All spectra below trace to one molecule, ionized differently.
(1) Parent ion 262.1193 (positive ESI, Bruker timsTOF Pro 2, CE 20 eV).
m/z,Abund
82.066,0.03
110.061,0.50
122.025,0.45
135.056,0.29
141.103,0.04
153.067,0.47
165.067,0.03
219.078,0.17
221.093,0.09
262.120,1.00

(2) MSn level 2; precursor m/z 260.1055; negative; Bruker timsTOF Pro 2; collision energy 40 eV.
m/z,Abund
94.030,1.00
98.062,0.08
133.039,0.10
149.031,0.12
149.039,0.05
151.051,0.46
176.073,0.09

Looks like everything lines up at 261.1120 from 262.1193 as [M+H]+, 261.1128 from 260.1055 as [M-H]- neutral.
FORMULA: C13H15N3O3
FRAGMENTS: from the [M-H]- precursor, 151.051 C7H7N2O2-, 133.039 C7H5N2O-, 98.062 C5H8NO-, 94.030 C5H4NO-
SMILES: Cc1noc(C)c1CN(C)C(=O)c1ccc(O)nc1
